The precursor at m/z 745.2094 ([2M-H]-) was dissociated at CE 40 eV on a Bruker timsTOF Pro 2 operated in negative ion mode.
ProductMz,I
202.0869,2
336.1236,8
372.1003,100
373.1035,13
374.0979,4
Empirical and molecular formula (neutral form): C20H20ClNO4
Label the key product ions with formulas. 372.1003 C20H19ClNO4-, 336.1236 C20H18NO4-
Proposed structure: O=C(O)c1cccc(CNC(=O)C2(c3ccccc3Cl)CCOCC2)c1
Name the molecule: 3-({[4-(2-chlorophenyl)oxan-4-yl]formamido}methyl)benzoic acid
